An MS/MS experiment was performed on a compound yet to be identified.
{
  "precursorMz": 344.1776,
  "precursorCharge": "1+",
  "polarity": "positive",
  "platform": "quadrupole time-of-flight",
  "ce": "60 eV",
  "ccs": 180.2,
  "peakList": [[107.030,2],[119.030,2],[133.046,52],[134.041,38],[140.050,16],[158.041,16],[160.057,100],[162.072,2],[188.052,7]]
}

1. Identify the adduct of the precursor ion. [M+H]+
2. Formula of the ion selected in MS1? C19H23FN3O2+
3. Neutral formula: C19H22FN3O2
4. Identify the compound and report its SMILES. CCCN1CC(CNC(=O)c2cc3ccc(F)cc3nc2C)CC1=O
